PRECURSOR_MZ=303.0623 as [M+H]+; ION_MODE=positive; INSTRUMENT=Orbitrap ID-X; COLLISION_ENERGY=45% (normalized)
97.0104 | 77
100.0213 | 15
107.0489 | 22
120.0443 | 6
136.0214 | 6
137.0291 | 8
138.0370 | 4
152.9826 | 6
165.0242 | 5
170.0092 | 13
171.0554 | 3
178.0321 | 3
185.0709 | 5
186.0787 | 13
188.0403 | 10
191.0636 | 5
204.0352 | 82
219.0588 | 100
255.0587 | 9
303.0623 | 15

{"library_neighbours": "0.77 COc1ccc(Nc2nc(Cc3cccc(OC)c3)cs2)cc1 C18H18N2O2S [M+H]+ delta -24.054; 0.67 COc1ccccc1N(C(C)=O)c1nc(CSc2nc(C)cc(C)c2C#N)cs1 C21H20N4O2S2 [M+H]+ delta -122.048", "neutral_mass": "302.0548", "formula": "C15H14N2OS2", "fragments": "219.0588 C11H11N2OS+, 204.0352 C10H8N2OS+, 97.0104 C5H5S+", "smiles": "COc1ccccc1Nc1nc(Cc2ccsc2)cs1"}
